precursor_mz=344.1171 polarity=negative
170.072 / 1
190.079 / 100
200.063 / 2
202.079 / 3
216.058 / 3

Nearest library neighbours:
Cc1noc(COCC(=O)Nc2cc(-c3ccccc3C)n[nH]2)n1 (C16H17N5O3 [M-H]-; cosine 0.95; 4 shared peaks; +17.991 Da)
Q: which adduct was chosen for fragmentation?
[M-H]-
Neutral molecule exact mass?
345.1237
Predicted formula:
C16H16FN5O3
Which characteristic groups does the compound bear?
amide, benzene ring, pyrazole, aryl fluoride
In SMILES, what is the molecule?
Cc1ccc(F)c(-c2cc(NC(=O)COCc3nc(C)no3)[nH]n2)c1
Instrument:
Bruker timsTOF Pro 2
CE:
40 eV
Collision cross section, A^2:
189.9
